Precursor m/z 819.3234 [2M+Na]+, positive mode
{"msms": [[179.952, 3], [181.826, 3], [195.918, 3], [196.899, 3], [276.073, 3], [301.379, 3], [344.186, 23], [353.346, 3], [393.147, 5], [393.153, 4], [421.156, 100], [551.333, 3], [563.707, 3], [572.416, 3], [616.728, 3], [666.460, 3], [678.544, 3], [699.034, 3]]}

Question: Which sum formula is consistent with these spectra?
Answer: C20H20F2N6O
Question: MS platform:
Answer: Bruker timsTOF Pro 2
Question: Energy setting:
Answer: 20 eV
Question: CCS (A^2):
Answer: 273.1
